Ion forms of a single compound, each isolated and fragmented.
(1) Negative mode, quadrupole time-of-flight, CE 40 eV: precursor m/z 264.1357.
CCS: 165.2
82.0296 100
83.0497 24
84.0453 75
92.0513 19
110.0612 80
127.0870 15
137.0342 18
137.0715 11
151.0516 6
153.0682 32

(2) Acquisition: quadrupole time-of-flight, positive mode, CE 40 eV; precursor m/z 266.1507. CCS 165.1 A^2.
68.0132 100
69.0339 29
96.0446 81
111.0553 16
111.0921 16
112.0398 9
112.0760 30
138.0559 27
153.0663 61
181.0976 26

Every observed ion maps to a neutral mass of 265.1430 from 264.1357 as [M-H]-, 265.1434 from 266.1507 as [M+H]+.
Formula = C13H19N3O3
Fragments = from the [M-H]- precursor, 153.0682 C7H9N2O2-; 110.0612 C6H8NO-; 84.0453 C4H6NO-; 83.0497 C5H7O-; 82.0296 C4H4NO-
Smiles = CCc1noc(C)c1C(=O)NCCNC(=O)C1CC1
